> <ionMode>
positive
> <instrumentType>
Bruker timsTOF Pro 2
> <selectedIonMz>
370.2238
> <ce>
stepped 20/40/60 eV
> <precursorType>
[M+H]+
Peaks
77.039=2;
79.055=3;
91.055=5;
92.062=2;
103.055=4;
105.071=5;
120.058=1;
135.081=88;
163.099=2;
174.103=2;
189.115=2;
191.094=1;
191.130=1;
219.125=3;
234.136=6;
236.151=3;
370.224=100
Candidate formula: C20H27N5O2
SMILES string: COc1ccc(C)c(CNC2CCN(c3nc(C(N)=O)nc(C)c3C)C2)c1
